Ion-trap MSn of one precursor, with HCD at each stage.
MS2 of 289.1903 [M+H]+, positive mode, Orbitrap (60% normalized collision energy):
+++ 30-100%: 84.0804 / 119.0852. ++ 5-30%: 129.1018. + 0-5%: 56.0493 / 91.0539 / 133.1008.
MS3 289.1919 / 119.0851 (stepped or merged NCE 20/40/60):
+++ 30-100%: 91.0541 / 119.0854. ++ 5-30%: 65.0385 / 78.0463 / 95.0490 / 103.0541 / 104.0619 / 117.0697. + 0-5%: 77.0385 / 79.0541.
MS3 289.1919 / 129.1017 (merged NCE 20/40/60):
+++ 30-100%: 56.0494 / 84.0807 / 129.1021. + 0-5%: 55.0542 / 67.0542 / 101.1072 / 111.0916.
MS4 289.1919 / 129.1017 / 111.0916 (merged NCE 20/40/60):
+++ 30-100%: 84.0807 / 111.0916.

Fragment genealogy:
C17H25N2O2+, minus C8H14N2O2 gives C9H11+
C17H25N2O2+, minus C11H12O gives C6H13N2O+, minus H2O gives C6H11N2+
Which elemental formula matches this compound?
C17H24N2O2
Annotated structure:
Cc1ccc(CCC(=O)NC2CCCCNC2=O)c(C)c1
Compound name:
3-(2,4-dimethylphenyl)-N-(2-oxoazepan-3-yl)propanamide
